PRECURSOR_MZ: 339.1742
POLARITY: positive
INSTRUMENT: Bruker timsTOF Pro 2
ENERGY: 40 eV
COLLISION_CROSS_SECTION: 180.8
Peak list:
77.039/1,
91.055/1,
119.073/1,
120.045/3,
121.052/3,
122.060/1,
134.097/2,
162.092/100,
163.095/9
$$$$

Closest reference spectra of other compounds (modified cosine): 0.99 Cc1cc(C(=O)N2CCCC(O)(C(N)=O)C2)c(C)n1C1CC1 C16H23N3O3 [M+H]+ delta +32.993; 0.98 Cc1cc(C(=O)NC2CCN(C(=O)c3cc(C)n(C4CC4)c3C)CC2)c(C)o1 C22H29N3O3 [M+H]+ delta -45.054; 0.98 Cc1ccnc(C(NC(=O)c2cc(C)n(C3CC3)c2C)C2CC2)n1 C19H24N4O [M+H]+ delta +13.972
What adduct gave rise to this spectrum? [M+H]+
Formula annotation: C17H26N2O3S
For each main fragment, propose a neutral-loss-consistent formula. 162.092 C10H12NO+
Enter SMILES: Cc1cc(C(=O)NC2CCCCC2S(C)(=O)=O)c(C)n1C1CC1
